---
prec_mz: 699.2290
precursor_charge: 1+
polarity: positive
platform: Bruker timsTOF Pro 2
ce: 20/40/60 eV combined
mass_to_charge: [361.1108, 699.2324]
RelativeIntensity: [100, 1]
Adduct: [2M+Na]+
Formula: C18H18N4OS
